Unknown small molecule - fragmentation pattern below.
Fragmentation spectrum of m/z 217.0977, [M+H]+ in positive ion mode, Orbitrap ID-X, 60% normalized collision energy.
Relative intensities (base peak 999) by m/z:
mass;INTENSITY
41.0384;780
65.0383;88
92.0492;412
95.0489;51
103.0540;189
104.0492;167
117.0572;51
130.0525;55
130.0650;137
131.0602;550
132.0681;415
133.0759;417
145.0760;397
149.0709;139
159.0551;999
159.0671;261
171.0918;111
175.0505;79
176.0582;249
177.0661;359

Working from [M+H]+: M = 217.0977 - 1.0073 = 216.0904 Da.
Exam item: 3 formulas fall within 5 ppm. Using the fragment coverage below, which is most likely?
C7H15F3N2S -1.8 ppm, 25%
C12H12N2O2 +2.5 ppm, 100%
C9H13FN2O3 -2.8 ppm, 24%
Only C12H12N2O2 explains m/z 159.0551, assigning it to C9H7N2O+; C7H15F3N2S does not.
Selected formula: C12H12N2O2 (error +2.5 ppm, RDBE 8).
Explaining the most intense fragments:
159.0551 C9H7N2O+, loss of C3H6O
133.0759 C8H9N2+, loss of C4H4O2
132.0681 C8H8N2+, loss of C4H5O2
131.0602 C8H7N2+, loss of C4H6O2
41.0384 C3H5+, loss of C9H8N2O2
Substructures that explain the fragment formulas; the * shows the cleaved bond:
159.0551 *C(=O)c1ccc2c(c1)nc(C)n2*
133.0759 *c1ccc2c(c1)nc(C)n2*
132.0681 *c1ccc2c(c1)nc(C)n2*
131.0602 *c1ccc2c(c1)nc(C)n2*
Assigned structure Cc1nc2cc(C(=O)O)ccc2n1C1CC1; molecular formula C12H12N2O2.
